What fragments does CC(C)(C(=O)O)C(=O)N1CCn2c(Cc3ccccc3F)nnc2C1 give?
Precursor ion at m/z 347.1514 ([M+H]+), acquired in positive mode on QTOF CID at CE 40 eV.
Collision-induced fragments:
           m/z Intensität (%)      Zuordnung
      109.0453              9         C7H6F+
      112.0759             31       C6H10NO+
      136.0871              9
      190.0778             49      C10H9FN3+
      192.0935             25     C10H11FN3+
      232.1250             66
      233.1206            100     C12H14FN4+
      303.1621             80    C16H20FN4O+
Ion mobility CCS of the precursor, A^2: 177.9
